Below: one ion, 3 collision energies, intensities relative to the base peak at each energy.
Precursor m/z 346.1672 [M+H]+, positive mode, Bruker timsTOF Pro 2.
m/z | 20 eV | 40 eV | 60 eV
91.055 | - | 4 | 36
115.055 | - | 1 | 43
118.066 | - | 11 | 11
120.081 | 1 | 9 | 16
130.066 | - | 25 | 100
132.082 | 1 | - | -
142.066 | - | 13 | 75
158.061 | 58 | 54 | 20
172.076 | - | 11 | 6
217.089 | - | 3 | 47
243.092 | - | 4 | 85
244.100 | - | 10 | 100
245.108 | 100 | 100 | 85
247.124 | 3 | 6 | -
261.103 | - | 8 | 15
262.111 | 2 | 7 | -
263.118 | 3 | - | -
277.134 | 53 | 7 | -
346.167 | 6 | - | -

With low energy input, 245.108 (C17H13N2+) is the prominent product ion; with high energy input, 130.066 (C9H8N+) is.
Assign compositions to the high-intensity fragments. 277.134 C18H17N2O+; 261.103 C17H13N2O+; 245.108 C17H13N2+; 244.100 C17H12N2+; 243.092 C17H11N2+; 217.089 C16H11N+; 172.076 C11H10NO+; 158.061 C10H8NO+. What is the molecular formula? C20H19N5O. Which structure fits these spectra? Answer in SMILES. COc1nc2ccccc2cc1CNc1cccc(Cn2cnnc2)c1.
